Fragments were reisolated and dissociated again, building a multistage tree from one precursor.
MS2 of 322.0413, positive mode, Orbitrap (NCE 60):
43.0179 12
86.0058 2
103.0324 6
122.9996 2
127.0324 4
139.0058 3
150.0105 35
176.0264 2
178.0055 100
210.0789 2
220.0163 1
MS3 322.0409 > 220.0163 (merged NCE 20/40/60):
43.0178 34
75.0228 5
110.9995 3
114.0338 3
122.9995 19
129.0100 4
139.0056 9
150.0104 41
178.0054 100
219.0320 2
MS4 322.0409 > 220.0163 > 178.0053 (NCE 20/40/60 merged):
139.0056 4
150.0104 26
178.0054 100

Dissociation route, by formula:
C14H13ClN3O2S+ -(C3H6N2S)-> C11H7ClNO2+ -(C2H2O)-> C9H5ClNO+
Q: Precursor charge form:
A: [M+H]+
Q: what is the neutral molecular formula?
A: C14H12ClN3O2S
Q: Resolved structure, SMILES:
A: Cc1onc(-c2ccccc2Cl)c1C(=O)NC1=NCCS1
Q: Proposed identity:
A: 3-(2-chlorophenyl)-N-(4,5-dihydro-1,3-thiazol-2-yl)-5-methyl-1,2-oxazole-4-carboxamide
